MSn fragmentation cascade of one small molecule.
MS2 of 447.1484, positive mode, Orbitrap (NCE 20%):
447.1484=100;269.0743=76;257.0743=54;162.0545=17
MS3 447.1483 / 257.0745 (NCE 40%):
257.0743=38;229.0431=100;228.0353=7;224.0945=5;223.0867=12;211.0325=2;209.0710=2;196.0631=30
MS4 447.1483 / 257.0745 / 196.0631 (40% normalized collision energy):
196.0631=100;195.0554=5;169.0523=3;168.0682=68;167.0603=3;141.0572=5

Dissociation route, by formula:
C24H23N4O3S+, minus C10H10N2O2 gives C14H13N2OS+
Precursor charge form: [M+H]+. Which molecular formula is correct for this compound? C24H22N4O3S. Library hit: 4-ACETAMIDO-N-[(6-ETHYL-5-OXO-5,6-DIHYDROPYRIDO[2,3-B][1,5]BENZOTHIAZEPIN-9-YL)METHYL]BENZAMIDE. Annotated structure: CCN1C(=O)c2cccnc2Sc2cc(CNC(=O)c3ccc(NC(C)=O)cc3)ccc21.
